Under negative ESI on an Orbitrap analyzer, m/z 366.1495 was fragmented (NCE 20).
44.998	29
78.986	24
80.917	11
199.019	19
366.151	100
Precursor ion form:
[M-H]-
Which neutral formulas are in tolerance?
C17H25N3O4S (+0.5 ppm), C16H23FN5O2P (-1.5 ppm), C12H26ClN7O2S (+2.9 ppm); 36 CHNOPSFCl formulas within 5 ppm
Identify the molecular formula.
C17H25N3O4S
Structure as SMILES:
CC(C)CNC(=O)C1CCN(C(=O)c2ccc(S(C)(=O)=O)nc2)CC1
